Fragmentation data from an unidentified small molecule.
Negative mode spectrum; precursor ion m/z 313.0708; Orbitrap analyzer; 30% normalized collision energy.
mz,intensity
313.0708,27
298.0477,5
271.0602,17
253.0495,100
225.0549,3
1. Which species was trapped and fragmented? [M-H]-
2. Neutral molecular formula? C17H14O6
3. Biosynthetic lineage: Shikimates and Phenylpropanoids > Flavonoids > Dihydroflavonols
4. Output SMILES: CC(=O)OC1C(=O)c2c(O)cc(O)cc2OC1c1ccccc1
5. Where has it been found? Populus yunnanensis, Populus tristis, Populus trichocarpa and 9 more
